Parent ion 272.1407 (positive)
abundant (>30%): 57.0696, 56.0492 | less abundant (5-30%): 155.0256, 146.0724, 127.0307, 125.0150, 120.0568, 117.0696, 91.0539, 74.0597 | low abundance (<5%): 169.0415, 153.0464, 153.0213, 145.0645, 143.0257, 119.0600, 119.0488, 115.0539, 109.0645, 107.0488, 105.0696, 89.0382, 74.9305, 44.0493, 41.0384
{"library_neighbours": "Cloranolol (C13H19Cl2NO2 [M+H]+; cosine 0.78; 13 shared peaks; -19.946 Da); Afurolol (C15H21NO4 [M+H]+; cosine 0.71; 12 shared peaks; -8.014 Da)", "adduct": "[M+H]+", "formula": "C14H22ClNO2", "precursor_ion": "C14H23ClNO2+", "fragments": "91.0539 C7H7+; 57.0696 C4H9+; 56.0492 C3H6N+", "class": "Benzenoids / Phenol ethers", "groups": "alcohol, secondary amine, benzene ring, aryl chloride", "smiles": "Cc1ccc(Cl)c(OCC(O)CNC(C)(C)C)c1", "name": "Bupranolol", "instrument": "Orbitrap ID-X", "collision_energy": "60% (normalized)"}
